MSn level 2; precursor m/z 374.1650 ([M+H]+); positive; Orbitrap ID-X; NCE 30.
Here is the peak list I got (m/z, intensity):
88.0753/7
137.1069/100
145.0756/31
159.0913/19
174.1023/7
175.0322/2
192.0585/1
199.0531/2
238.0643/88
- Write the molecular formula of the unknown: C18H23N5O2S
- Inferred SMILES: n1(C)nc2c(c1S(=O)(=O)NCCc1nn(C)c3ccccc13)CCCC2
